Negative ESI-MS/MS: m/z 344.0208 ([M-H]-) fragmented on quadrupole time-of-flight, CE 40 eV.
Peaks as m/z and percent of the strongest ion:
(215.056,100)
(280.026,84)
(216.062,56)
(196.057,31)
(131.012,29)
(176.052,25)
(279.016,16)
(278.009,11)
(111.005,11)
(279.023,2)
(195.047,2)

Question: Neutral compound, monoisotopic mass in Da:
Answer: 345.0283
Question: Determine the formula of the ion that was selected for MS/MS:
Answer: C14H9F3NO4S-
Question: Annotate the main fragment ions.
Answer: 278.009 C13H6F2NO2S-; 131.012 C6H2F3-; 111.005 C6HF2-
Question: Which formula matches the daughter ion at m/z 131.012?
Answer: C6H2F3-
Question: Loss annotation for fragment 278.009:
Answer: CH3FO2
Question: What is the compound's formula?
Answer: C14H10F3NO4S
Question: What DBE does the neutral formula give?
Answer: 9
Question: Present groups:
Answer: carboxylic acid, aniline nitrogen, sulfonamide, benzene ring, aryl fluoride
Question: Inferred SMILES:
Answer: N(c1cccc(CC(=O)O)c1)S(=O)(=O)c1c(F)cc(F)cc1F
Question: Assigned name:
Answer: 2-[3-(2,4,6-trifluorobenzenesulfonamido)phenyl]acetic acid
